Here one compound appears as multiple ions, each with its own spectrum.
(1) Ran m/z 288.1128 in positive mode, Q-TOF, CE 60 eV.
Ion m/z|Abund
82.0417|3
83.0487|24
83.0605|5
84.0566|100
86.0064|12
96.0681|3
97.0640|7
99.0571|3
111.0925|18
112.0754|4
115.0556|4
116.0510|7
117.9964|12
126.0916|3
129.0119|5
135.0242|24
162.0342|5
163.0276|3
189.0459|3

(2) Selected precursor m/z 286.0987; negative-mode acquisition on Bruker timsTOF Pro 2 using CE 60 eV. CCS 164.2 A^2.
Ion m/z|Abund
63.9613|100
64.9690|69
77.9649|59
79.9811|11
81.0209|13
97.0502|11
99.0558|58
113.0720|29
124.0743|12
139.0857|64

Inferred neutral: 287.1055 from 288.1128 as [M+H]+; 287.1060 from 286.0987 as [M-H]-
Q: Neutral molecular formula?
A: C10H17N5O3S
Q: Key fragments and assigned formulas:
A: from the [M-H]- precursor, 139.0857 C7H11N2O-, 99.0558 C4H7N2O-, 77.9649 NO2S-, 64.9690 HO2S-, 63.9613 O2S-
Q: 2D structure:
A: CC(C)N1CCC(NS(=O)(=O)c2cnnn2C)C1=O
Q: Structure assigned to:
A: 1-methyl-N-[2-oxo-1-(propan-2-yl)pyrrolidin-3-yl]-1H-1,2,3-triazole-5-sulfonamide
